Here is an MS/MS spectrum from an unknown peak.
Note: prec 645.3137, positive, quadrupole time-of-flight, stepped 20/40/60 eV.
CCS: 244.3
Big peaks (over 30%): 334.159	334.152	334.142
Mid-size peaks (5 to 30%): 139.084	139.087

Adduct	[2M+Na]+
Formula	C18H21N3O2
Name	N-[(1-ethyl-1H-imidazol-2-yl)methyl]-3,4,7-trimethyl-1-benzofuran-2-carboxamide
Smiles	CCn1ccnc1CNC(=O)c1oc2c(C)ccc(C)c2c1C
